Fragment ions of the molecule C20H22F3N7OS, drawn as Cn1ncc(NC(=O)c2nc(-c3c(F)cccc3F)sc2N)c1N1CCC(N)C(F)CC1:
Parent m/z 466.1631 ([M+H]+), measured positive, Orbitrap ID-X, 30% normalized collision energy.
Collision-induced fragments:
70.0652,12.6 <C4H8N+>
124.0871,4.1 <C6H10N3+>
139.0981,21.0 <C6H11N4+>
174.1028,4.2 <C10H12N3+>
183.1044,22.6 <C8H12FN4+>
191.1294,100.0 <C10H15N4+>
194.1092,28.5 <C10H13FN3+>
195.1168,6.0
211.1358,57.3 <C10H16FN4+>
213.0297,12.2 <C9H7F2N2S+>
228.1624,28.5 <C10H19FN5+>
257.0195,59.3
377.0996,9.1 <C16H15F2N6OS+>
421.1058,13.9 <C18H16F3N6OS+>
429.1304,9.8 <C20H19F2N6OS+>
449.1365,8.2 <C20H20F3N6OS+>
